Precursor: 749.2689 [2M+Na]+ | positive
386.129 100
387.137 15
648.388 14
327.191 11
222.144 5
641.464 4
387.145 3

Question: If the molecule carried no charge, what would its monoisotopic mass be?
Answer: 363.1394
Question: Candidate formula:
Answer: C18H19F2N3O3
Question: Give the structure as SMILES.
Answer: COC1(c2nc(C3CC3)no2)CCN(C(=O)c2cc(F)cc(F)c2)CC1
Question: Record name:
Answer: 4-(3-cyclopropyl-1,2,4-oxadiazol-5-yl)-1-(3,5-difluorobenzoyl)-4-methoxypiperidine
Question: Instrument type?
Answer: Bruker timsTOF Pro 2
Question: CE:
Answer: 60 eV
Question: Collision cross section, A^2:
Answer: 269.1
